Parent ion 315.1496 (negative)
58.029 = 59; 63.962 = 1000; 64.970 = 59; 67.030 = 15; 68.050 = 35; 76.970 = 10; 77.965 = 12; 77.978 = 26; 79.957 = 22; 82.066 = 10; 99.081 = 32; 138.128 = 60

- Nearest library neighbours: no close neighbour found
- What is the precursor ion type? [M-H]-
- Which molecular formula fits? C13H24N4O3S
- Determine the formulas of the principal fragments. 138.128 C9H16N-, 64.970 HO2S-, 63.962 O2S-
- Structure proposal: CCC(CC)C1CC(NS(=O)(=O)c2cn(C)nn2)CCO1
- Instrument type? Orbitrap ID-X
- Collision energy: NCE 60%
